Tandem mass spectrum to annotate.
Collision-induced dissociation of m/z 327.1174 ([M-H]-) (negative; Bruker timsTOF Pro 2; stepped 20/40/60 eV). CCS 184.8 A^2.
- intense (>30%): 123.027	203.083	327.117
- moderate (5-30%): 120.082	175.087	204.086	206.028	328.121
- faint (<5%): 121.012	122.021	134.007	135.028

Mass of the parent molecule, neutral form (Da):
328.1245
Annotate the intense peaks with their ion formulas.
206.028 C10H8NO2S-; 203.083 C11H11N2O2-; 175.087 C10H11N2O-; 135.028 C8H7S-; 123.027 C7H7S-; 121.012 C7H5S-; 120.082 C8H10N-
State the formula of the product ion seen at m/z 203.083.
C11H11N2O2-
The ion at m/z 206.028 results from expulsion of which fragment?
C8H11N
Give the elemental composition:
C18H20N2O2S
Equivalents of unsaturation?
10
Which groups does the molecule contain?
amide; benzene ring; thiophene
Write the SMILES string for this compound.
CCc1ccccc1NC(=O)CNC(=O)c1cc2c(s1)CCC2
